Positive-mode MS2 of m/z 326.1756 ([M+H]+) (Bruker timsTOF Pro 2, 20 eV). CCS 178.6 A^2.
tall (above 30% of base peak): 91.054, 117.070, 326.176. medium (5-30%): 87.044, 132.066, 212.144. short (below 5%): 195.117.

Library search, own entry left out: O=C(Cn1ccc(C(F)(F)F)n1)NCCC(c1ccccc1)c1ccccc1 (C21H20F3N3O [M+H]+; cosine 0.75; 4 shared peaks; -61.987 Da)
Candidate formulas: C20H23NO3 (+1.6 ppm), C15H32ClNS2 (+5.7 ppm), C14H28ClNO5 (+8.4 ppm); 30 CHNOPSFCl formulas within 10 ppm
Give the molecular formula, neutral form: C20H23NO3
Q: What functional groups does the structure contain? amide, benzene ring
What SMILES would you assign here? O=C(NCC(Cc1ccccc1)c1ccccc1)C1COCCO1
